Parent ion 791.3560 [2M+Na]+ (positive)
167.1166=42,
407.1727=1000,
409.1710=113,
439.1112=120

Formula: C17H28N4O4S
Precursor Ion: C34H56N8NaO8S2+
Fragments: 167.1166 C7H16N2NaO+
Smiles: CNS(=O)(=O)Cc1ccc(CNC(=O)N(C)CC(=O)NC(C)(C)C)cc1
Instrument: Bruker timsTOF Pro 2
Collision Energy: 20/40/60 eV combined
Ccs: 268.2
